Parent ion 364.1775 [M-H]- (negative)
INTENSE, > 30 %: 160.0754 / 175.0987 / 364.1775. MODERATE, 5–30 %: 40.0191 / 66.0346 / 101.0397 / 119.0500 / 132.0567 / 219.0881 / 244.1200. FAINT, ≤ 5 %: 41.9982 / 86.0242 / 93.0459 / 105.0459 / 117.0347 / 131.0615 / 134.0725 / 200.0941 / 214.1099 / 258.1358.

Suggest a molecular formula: C20H23N5O2. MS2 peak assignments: 244.1200 C12H14N5O-; 175.0987 C9H11N4-; 160.0754 C8H8N4-; 132.0567 C7H6N3-; 119.0500 C8H7O-; 101.0397 C8H5-; 66.0346 C4H4N-; 40.0191 C2H2N-. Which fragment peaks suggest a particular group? 41.9982 = cyanate. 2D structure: Cc1nn(C)c(C)c1-c1cc(C(=O)N2CCOC(c3ccccc3)C2)[nH]n1. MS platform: Orbitrap ID-X, MSn scans merged into one pseudo-MS2. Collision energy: merged NCE 20/30/40/60.
